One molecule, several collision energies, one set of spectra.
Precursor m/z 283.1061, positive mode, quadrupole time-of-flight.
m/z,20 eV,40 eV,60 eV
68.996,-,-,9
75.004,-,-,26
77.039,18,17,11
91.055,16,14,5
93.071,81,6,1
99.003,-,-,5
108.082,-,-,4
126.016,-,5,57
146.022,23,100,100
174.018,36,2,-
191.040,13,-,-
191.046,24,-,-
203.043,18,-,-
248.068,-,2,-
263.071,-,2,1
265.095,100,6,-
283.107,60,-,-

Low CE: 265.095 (C14H12F3N2+) most intense. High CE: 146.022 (C6H3F3N+) most intense.
1. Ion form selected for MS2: [M+H-NH3]+
2. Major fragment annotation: 265.095 C14H12F3N2+, 203.043 C8H6F3N2O+, 174.018 C7H3F3NO+, 146.022 C6H3F3N+, 77.039 C6H5+
3. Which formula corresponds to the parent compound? C14H16F3N3O
4. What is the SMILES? NC1CC(NC(=O)c2cc(C(F)(F)F)ccn2)C12CCC2
